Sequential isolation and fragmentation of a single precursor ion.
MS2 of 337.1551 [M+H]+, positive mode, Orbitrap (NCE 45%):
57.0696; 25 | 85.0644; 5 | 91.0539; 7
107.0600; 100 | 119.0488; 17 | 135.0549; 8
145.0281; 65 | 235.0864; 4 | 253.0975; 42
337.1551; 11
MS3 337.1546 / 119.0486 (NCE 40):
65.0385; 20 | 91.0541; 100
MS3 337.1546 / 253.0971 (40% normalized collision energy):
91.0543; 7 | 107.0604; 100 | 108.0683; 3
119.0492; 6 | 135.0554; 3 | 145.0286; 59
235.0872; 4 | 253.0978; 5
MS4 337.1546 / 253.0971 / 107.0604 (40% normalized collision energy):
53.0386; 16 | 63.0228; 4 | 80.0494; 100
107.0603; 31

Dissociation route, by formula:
C20H21N2O3+, minus C12H14N2O2 gives C8H7O+
C20H21N2O3+, minus C5H8O gives C15H13N2O2+, minus C9H6O2 gives C6H7N2+
Formula: C20H20N2O3
Name: N-{4-[(3-methylbutanoyl)amino]phenyl}-1-benzofuran-2-carboxamide
Smiles: CC(C)CC(=O)Nc1ccc(NC(=O)c2cc3ccccc3o2)cc1
